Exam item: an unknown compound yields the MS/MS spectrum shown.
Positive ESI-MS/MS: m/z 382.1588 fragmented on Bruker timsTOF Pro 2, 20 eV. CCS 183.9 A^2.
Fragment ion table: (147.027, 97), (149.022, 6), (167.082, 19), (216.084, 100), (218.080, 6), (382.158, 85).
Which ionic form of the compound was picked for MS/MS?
[M+H]+
Proposed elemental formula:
C21H23N3O2S
Give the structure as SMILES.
CC(=O)NCc1cc(OC2CCN(Cc3cc4ccccc4s3)C2)ccn1
